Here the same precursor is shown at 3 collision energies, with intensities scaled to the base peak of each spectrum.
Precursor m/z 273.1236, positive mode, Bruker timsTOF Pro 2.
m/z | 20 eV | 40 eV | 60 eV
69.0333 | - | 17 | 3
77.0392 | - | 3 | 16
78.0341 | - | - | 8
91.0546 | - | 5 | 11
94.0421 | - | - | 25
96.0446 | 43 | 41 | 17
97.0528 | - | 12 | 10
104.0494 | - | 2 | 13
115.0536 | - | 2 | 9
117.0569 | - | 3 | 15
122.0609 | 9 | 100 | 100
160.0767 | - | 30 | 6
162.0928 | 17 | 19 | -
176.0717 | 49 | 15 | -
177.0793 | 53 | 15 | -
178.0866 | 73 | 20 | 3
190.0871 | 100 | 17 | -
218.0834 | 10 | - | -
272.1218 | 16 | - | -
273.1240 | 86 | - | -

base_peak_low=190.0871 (C11H12NO2+); base_peak_high=122.0609 (C7H8NO+)
Question: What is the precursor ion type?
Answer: [M+H]+
Question: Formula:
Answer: C15H16N2O3
Question: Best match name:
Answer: 2-[4-(2-oxopyrrolidin-1-yl)phenoxy]-N-(prop-2-yn-1-yl)acetamide
Question: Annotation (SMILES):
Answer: C#CCNC(=O)COc1ccc(N2CCCC2=O)cc1
